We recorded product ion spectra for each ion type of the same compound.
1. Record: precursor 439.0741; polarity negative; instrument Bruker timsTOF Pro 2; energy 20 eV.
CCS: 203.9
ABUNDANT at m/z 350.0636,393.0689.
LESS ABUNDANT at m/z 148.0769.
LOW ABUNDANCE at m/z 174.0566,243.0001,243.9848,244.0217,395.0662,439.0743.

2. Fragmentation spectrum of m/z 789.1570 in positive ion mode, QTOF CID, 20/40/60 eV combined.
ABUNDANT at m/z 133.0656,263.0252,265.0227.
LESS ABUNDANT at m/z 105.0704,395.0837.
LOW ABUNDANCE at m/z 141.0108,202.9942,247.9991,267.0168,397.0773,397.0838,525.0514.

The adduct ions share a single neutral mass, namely 394.0759 from 439.0741 as [M+HCOO]-; 394.0749 from 789.1570 as [2M+H]+.
State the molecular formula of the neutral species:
C18H19ClN2O4S
Formula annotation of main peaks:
from the [M+HCOO]- precursor, 393.0689 C18H18ClN2O4S-; 243.9848 C9H7ClNO3S-; 148.0769 C9H10NO-
What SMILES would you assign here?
CC1Oc2ccccc2C1NC(=O)NCc1ccc(S(C)(=O)=O)c(Cl)c1
